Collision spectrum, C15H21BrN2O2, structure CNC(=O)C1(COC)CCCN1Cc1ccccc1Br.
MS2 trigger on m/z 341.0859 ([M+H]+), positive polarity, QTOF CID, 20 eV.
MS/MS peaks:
m/e: 168.9653; 252.0395; 278.0181; 282.0492; 309.0609; 341.0866
rel. int.: 0.08; 0.03; 0.02; 1.00; 0.13; 0.36
annotation: C7H6Br+; C12H15BrN+; C13H13BrNO+; C13H17BrNO+; C14H18BrN2O+; C15H22BrN2O2+
